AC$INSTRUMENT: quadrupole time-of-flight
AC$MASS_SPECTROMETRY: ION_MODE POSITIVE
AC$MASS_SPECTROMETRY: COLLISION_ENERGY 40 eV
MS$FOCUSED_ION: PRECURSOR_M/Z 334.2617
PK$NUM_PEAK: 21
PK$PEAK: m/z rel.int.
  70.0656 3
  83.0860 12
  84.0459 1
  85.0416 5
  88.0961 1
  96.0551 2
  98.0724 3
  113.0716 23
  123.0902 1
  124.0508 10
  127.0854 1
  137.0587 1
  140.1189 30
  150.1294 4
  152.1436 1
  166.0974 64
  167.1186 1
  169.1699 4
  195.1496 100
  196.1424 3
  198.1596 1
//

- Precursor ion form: [M+H]+
- Write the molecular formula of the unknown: C18H31N5O
- Functional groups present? tertiary amine; urea; pyrrolidine; pyrazole
- Compound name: 1-[1-(cyclopentylmethyl)pyrrolidin-3-yl]-3-(1-methyl-3-propyl-1H-pyrazol-5-yl)urea
- What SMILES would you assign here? CCCc1cc(NC(=O)NC2CCN(CC3CCCC3)C2)n(C)n1
